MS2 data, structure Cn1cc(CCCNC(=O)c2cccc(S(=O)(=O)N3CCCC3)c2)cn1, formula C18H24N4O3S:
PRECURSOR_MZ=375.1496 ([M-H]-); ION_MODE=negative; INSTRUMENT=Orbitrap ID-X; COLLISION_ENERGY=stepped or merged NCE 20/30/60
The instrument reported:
375.1500 ... 100
134.0276 ... 89
64.9697 ... 42
63.9619 ... 37
210.0590 ... 25
141.0012 ... 25
164.0824 ... 15
44.9977 ... 9
306.0914 ... 8
134.0721 ... 4
